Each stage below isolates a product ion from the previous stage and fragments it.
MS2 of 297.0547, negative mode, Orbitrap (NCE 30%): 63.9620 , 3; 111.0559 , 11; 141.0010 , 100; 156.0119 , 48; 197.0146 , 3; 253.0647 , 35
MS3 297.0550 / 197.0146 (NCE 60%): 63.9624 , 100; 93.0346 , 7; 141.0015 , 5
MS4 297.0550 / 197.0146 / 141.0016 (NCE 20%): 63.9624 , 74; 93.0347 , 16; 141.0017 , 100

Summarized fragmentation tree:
C12H13N2O5S-, minus C4H6NO2 gives C8H7NO3S-, minus C2H2NO gives C6H5O2S-
Which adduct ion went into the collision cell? [M-H]-
Which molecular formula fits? C12H14N2O5S
Can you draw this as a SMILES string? O=C(CNS(=O)(=O)c1ccc(C(=O)O)cc1)NC1CC1
